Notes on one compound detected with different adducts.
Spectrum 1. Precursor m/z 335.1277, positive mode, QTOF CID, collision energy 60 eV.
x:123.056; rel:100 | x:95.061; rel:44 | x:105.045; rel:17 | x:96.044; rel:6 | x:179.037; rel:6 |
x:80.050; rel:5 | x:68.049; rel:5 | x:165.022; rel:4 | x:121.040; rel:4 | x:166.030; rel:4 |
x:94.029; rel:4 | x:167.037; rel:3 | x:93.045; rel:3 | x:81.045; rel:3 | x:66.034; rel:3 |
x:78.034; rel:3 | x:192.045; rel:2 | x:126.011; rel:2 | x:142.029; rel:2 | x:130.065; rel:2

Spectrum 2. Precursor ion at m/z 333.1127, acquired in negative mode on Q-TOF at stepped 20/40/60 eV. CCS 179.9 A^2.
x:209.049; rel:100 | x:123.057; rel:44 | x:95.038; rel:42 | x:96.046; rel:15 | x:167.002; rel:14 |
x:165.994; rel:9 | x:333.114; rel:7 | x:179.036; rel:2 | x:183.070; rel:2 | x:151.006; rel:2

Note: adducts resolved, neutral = 334.1204 from 335.1277 as [M+H]+; 334.1200 from 333.1127 as [M-H]-.
1. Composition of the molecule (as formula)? C16H19ClN4O2
2. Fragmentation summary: from the [M-H]- precursor, 209.049 C10H10ClN2O-, 167.002 C7H4ClN2O-, 165.994 C7H3ClN2O-, 123.057 C6H7N2O-
3. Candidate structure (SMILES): CCCNc1ccc(Cl)cc1NC(=O)Cn1nc(C)ccc1=O
